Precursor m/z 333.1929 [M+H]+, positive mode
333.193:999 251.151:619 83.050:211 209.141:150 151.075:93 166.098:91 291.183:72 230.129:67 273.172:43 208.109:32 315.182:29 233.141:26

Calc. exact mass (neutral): 332.1848
Formula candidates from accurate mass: C10H24N10OS (+0.3 ppm), C17H24N4O3 (+2.4 ppm), C15H21FN8 (-5.1 ppm); 25 CHNOPSFCl formulas within 10 ppm
Give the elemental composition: C17H24N4O3
Functional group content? amide, methoxy, pyridine, piperazine
Molecule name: N-[2-(4-acetylpiperazin-1-yl)-6-methoxypyridin-3-yl]-2-methylcyclopropane-1-carboxamide
SMILES: CC(=O)N1CCN(c2nc(OC)ccc2NC(=O)C2CC2C)CC1
MS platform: Bruker timsTOF Pro 2
Which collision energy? stepped 20/40/60 eV
CCS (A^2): 181.1
